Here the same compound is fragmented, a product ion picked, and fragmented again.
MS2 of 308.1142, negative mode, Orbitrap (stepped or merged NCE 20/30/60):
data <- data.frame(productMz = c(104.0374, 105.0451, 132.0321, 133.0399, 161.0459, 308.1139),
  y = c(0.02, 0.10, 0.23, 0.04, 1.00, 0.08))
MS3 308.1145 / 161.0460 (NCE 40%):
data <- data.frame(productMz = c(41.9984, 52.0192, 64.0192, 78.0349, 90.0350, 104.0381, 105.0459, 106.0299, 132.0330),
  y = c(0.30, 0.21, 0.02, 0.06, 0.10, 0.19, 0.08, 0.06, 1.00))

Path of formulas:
C16H14N5O2-, minus C9H9NO gives C7H5N4O-
{"adduct": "[M-H]-", "formula": "C16H15N5O2", "smiles": "O=C(NCCc1ccccc1)Nc1ccc2[nH]nnc(=O)c2c1"}
